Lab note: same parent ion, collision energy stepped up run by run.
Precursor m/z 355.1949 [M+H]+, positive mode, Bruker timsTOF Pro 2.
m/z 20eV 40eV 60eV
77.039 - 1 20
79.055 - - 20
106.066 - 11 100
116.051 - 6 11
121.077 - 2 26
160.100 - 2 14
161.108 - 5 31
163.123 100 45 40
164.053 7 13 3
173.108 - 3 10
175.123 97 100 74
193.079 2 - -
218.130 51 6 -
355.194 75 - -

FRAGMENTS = 175.123 C11H15N2+; 164.053 C6H8F2NO2+; 163.123 C10H15N2+; 160.100 C10H12N2+; 116.051 C5H7FNO+; 77.039 C3H6FO+
FORMULA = C17H24F2N4O2
SMILES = Cc1ccc(CNC(=O)N2CCC(OC(F)F)C2)c(N2CCCC2)n1
